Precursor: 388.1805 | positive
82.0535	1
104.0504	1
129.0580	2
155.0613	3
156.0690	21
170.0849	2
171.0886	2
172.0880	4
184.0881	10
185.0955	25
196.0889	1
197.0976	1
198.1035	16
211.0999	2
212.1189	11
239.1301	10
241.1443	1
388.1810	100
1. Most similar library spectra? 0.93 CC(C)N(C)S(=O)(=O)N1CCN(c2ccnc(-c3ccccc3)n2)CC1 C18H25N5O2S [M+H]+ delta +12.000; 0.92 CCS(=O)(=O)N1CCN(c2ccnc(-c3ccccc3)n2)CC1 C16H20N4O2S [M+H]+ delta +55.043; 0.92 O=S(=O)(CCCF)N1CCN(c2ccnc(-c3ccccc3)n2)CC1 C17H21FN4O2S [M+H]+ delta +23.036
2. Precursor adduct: [M+H]+
3. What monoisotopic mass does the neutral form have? 387.1729
4. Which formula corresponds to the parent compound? C19H25N5O2S
5. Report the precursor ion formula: C19H26N5O2S+
6. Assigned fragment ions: 212.1189 C13H14N3+; 198.1035 C12H12N3+; 156.0690 C10H8N2+
7. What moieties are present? sulfonamide; benzene ring; piperidine; piperazine; pyrimidine
8. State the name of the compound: 2-phenyl-4-[4-(piperidine-1-sulfonyl)piperazin-1-yl]pyrimidine
9. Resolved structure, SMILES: O=S(=O)(N1CCCCC1)N1CCN(c2ccnc(-c3ccccc3)n2)CC1
10. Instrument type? Bruker timsTOF Pro 2
11. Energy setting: stepped 20/40/60 eV
12. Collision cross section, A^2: 194.0
